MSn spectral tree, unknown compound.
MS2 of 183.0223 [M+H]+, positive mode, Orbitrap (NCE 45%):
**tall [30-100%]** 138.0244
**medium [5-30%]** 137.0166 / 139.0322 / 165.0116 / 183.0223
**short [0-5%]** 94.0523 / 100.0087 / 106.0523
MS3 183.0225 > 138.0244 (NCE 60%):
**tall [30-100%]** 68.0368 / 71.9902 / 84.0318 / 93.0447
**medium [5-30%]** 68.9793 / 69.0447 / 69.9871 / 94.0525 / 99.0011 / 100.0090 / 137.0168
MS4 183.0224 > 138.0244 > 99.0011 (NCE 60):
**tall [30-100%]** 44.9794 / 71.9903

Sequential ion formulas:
C7H7N2O2S+ -(CHO2)-> C6H6N2S+ -(C3H3)-> C3H3N2S+
Formula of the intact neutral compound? C7H6N2O2S. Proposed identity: 2-{imidazo[2,1-b][1,3]thiazol-3-yl}acetic acid. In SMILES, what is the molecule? O=C(O)Cc1csc2nccn12.
